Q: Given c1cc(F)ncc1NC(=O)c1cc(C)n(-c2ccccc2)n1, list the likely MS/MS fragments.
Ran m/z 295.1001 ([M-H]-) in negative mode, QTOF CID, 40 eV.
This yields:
92.051/100 116.050/6 157.077/86
